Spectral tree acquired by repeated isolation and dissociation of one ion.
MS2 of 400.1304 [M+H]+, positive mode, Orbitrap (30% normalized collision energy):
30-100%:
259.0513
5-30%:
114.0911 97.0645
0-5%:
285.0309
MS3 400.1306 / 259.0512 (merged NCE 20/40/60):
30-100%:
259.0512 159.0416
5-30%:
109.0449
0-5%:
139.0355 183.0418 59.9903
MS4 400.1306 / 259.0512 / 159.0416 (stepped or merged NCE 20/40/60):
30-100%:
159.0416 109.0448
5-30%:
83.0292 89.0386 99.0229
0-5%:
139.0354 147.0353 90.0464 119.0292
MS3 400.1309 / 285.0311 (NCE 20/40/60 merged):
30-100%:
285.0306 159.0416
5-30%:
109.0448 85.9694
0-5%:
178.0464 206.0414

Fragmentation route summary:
C18H21F3N3O2S+, minus C7H11NO2 gives C11H10F3N2S+, minus C3H4N2S gives C8H6F3+
C18H21F3N3O2S+, minus C6H13NO gives C12H8F3N2OS+
Q: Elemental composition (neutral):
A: C18H20F3N3O2S
Q: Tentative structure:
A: NC(C(=O)Nc1ncc(Cc2ccc(C(F)(F)F)cc2)s1)C1CCOCC1
